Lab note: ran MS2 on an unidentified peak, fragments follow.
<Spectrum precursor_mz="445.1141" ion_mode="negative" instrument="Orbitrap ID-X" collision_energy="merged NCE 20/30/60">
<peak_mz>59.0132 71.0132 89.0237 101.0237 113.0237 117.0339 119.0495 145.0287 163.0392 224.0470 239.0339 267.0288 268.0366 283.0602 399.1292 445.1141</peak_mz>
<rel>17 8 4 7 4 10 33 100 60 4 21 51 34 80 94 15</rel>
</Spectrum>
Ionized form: [M-H]-
What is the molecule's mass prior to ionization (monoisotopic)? 446.1213
PRECURSOR_FORMULA: C22H21O10-
Main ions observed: 283.0602 C16H11O5-; 268.0366 C15H8O5-; 267.0288 C15H7O5-; 163.0392 C9H7O3-; 145.0287 C9H5O2-
Give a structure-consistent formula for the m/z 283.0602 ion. C16H11O5-
Which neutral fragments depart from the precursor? C6H10O5 (an anhydrohexose) to 283.0602
Diagnostic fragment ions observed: 113.0237 = hexuronic-acid or hexose ring fragment, 59.0132 = acetate or sugar cross-ring ion
Write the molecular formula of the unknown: C22H22O10
RDBE: 12
Based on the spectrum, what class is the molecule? Phenylpropanoids and polyketides / Flavonoids
Identify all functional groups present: phenol, alcohol, methoxy, glycoside, benzene ring
Compound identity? Oroxylin 7-O-glucoside
Structure, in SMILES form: COc1c(OC2OC(CO)C(O)C(O)C2O)cc2oc(-c3ccccc3)cc(=O)c2c1O
